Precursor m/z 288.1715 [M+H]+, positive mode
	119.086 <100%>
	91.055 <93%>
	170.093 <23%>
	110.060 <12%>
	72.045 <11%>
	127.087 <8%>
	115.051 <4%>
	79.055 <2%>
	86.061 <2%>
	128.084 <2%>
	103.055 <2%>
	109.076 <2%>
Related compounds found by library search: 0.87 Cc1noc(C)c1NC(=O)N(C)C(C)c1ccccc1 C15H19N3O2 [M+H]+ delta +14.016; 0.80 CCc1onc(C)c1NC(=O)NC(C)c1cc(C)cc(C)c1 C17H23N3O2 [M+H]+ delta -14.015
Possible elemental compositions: C13H22FN3O3 (-1.0 ppm), C16H21N3O2 (+2.9 ppm), C15H26ClNO2 (-3.4 ppm), C10H23F2N3O4 (-5.0 ppm), C11H19F2N7 (-9.7 ppm); 15 CHNOPSFCl formulas within 10 ppm
Which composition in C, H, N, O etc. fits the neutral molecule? C16H21N3O2
Propose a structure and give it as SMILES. CCc1noc(C)c1NC(=O)NC(C)(C)c1ccccc1
Which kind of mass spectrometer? Bruker timsTOF Pro 2
CE: 20/40/60 eV combined
Collision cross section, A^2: 165.7
